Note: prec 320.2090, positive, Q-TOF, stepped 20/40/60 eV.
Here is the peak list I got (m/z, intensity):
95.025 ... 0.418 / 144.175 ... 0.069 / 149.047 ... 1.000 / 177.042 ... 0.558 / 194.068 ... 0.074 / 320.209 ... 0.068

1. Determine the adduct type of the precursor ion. [M+H]+
2. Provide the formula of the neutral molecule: C16H25N5O2
3. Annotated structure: n12cnn(CC(=O)NC(CC(C)C)CC(C)C)c(=O)c1ccn2
